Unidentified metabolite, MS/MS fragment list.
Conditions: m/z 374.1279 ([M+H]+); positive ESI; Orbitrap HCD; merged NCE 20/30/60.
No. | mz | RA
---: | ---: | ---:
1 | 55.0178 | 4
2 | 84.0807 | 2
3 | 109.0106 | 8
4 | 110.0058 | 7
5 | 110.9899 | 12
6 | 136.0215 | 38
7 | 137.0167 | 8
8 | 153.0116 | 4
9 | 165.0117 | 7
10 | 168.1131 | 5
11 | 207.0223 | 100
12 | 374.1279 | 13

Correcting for [M+H]+, the parent compound comes out at 374.1279 - 1.0073 = 373.1206 Da.
47 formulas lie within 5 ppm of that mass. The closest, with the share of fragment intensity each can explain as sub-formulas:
C17H19N5O3S -0.6 ppm, 100%
C12H20ClN9OS +1.7 ppm, 100%
C11H20N9O2PS +2.1 ppm, 100%
C14H20FN5O4S -3.7 ppm, 100%
Fragment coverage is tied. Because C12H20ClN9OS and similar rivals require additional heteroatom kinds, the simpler C17H19N5O3S is chosen (-0.6 ppm; RDBE 11).
Observed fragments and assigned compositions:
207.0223 C9H7N2O2S+, loss of C8H13N3O
168.1131 C8H14N3O+, loss of C9H6N2O2S
165.0117 C7H5N2OS+, loss of C10H15N3O2
153.0116 C6H5N2OS+, loss of C11H15N3O2
137.0167 C6H5N2S+, loss of C11H15N3O3
55.0178 C3H3O+, loss of C14H17N5O2S
Each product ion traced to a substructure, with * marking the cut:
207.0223 *C(=O)CCc1nnc(-c2ccsc2)o1
168.1131 *N1CCC(c2nc(C)no2)CC1
165.0117 *Cc1nnc(-c2ccsc2)o1
153.0116 *c1nnc(-c2ccsc2)o1
The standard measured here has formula C17H19N5O3S and structure Cc1noc(C2CCN(C(=O)CCc3nnc(-c4ccsc4)o3)CC2)n1.
